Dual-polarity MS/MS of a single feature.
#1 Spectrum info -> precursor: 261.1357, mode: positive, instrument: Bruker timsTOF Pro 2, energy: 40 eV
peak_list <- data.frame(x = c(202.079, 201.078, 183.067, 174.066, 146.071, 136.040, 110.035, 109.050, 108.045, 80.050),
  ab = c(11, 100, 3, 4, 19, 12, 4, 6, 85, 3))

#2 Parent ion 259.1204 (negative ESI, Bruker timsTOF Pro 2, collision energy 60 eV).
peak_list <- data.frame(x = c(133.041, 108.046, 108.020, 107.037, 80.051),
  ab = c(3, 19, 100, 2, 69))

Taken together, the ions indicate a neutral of 260.1284 from 261.1357 as [M+H]+, 260.1277 from 259.1204 as [M-H]-.
FORMULA: C13H16N4O2
FRAGMENTS: from the [M+H]+ precursor, 201.078 C10H9N4O+; 136.040 C7H6NO2+; 110.035 C4H4N3O+; 108.045 C6H6NO+; 80.050 C5H6N+
SMILES: Cc1cc(C(=O)Nc2ccnn2C(C)C)cc(O)n1
NAME: 2-hydroxy-6-methyl-N-[1-(propan-2-yl)-1H-pyrazol-5-yl]pyridine-4-carboxamide
